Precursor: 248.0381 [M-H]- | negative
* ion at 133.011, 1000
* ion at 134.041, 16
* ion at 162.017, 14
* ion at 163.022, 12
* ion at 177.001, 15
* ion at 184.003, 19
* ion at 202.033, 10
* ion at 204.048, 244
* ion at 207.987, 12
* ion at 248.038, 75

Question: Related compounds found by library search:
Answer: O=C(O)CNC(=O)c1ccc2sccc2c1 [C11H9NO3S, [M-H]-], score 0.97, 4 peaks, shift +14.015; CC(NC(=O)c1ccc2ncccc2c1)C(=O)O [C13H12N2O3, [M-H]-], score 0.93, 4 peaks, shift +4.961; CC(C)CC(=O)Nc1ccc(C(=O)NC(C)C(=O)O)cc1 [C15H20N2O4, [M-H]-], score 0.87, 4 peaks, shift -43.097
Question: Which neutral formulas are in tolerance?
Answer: C7H12ClN5OS (+1.1 ppm), C10H13F2NS2 (-1.5 ppm), C6H12N5O2PS (+1.8 ppm), C12H11NO3S (-2.4 ppm), C5H14ClFN3O3P (+3.4 ppm); 11 CHNOPSFCl formulas within 5 ppm
Question: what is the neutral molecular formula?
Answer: C12H11NO3S
Question: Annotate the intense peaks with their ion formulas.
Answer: 204.048 C11H10NOS-, 133.011 C8H5S-
Question: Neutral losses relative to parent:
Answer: CO2 (carbon dioxide) to 204.048
Question: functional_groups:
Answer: carboxylic acid; amide; benzene ring; thiophene
Question: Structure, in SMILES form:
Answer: CC(NC(=O)c1ccc2sccc2c1)C(=O)O
Question: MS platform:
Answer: Orbitrap ID-X
Question: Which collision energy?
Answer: NCE 30
